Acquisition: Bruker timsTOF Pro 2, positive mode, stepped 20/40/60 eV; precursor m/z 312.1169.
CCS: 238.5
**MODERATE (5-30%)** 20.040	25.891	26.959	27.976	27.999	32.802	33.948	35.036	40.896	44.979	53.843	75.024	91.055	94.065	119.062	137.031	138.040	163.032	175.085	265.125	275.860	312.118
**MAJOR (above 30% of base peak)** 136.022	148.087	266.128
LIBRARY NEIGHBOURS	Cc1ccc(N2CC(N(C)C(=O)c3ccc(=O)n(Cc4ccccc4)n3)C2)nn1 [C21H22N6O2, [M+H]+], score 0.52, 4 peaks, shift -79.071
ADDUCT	[M+H]+
NEUTRAL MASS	311.1092
FORMULA	C17H17N3OS
PRECURSOR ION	C17H18N3OS+
GROUPS	aniline nitrogen; thioether; benzene ring
SMILES	C(c1ccccc1)c1nc(CNc2ccccc2SC)no1
NAME	N-[(5-benzyl-1,2,4-oxadiazol-3-yl)methyl]-2-(methylsulfanyl)aniline
